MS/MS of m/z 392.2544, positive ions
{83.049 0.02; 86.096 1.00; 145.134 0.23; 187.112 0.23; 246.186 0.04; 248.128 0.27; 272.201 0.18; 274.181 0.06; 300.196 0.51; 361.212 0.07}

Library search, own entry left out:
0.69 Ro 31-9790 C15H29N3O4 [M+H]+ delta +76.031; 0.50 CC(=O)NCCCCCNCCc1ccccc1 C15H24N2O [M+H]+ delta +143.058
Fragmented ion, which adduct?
[M+H]+
Candidate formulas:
C21H33N3O4 (0.0 ppm), C15H34N7O3P (+2.7 ppm), C22H29N7 (-3.4 ppm), C12H32F3N9S (+4.5 ppm); 19 CHNOPSFCl formulas within 5 ppm
Provide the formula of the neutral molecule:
C21H33N3O4
Double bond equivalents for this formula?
7
What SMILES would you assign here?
c1(CCCC(C(=O)NC(C(=O)NC)C(C)(C)C)C(C)N(O)C=O)ccccc1
Instrument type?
Orbitrap ID-X
Collision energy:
NCE 20%
